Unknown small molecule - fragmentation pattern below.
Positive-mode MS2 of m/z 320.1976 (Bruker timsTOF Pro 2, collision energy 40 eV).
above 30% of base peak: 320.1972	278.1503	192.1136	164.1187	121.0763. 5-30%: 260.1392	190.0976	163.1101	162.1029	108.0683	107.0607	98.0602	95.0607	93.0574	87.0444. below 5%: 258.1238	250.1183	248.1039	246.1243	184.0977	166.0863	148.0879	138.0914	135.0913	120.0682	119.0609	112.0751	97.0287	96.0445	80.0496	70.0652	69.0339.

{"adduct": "[M+H]+", "neutral_mass": "319.1896", "precursor_ion": "C17H26N3O3+", "fragments": "278.1503 C14H20N3O3+; 192.1136 C10H14N3O+; 164.1187 C9H14N3+", "neutral_losses": "C3H6 (propene) to 278.1503", "formula": "C17H25N3O3", "rdbe": "7", "groups": "amide; pyridine; piperazine", "smiles": "CC(C)OC1(C(=O)N2CCN(c3ccncc3)CC2)CCOC1"}
